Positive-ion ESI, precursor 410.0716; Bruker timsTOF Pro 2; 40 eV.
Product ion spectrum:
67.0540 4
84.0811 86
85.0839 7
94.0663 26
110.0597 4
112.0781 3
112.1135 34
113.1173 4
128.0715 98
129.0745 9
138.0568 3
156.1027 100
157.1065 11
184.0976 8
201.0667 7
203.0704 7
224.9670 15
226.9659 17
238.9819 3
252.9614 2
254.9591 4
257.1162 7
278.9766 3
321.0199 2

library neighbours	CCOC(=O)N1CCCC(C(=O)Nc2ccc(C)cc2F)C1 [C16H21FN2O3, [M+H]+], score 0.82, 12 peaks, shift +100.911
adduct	[M+H]+
formula	C17H20BrN3O4
fragments	156.1027 C8H14NO2+, 128.0715 C6H10NO2+, 112.1135 C7H14N+, 94.0663 C6H8N+, 84.0811 C5H10N+
diagnostic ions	84.0811 = tetrahydropyridinium (piperidine type)
smiles	CCOC(=O)N1CCCC(C(=O)N2CC(=O)Nc3cc(Br)ccc32)C1
